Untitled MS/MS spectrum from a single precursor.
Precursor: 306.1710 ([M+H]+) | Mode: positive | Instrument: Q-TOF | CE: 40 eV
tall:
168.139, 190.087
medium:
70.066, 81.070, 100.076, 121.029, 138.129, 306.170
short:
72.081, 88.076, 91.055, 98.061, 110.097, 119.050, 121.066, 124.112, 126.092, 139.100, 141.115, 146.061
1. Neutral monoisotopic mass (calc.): 305.1627
2. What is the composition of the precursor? C17H24NO4+
3. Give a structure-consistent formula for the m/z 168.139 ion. C10H18NO+
4. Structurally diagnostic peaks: 100.076 = methylene-morpholinium
5. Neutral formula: C17H23NO4
6. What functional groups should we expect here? carboxylic acid, tertiary amine, benzene ring, morpholine
7. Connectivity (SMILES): O=C(O)c1ccccc1OCCN1CCOC2CCCCC21
8. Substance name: 2-[2-(octahydro-2H-1,4-benzoxazin-4-yl)ethoxy]benzoic acid
